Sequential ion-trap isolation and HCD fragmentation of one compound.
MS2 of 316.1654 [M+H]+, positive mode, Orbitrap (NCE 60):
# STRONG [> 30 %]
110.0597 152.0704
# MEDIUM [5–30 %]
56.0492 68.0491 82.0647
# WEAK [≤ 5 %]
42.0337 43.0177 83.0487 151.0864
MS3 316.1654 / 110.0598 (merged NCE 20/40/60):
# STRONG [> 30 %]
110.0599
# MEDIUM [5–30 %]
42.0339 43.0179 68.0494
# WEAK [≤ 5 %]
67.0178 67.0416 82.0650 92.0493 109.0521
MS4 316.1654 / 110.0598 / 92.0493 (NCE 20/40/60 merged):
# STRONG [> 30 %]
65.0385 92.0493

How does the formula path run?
C17H22N3O3+, minus C11H14N2O2 gives C6H8NO+, minus H2O gives C6H6N+
Assigned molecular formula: C17H21N3O3. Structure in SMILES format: Cc1cc(OC2CN(C(=O)CCc3c(C)noc3C)C2)ccn1. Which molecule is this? 3-(3,5-dimethyl-1,2-oxazol-4-yl)-1-{3-[(2-methylpyridin-4-yl)oxy]azetidin-1-yl}propan-1-one.
